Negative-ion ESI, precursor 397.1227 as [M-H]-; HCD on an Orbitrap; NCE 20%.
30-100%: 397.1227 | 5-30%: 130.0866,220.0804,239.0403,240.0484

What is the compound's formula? C21H22N2O4S. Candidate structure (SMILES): O=C(C(c1ccccc1)n1sc2ccccc2c1=O)N1CC(CO)C(CO)C1.
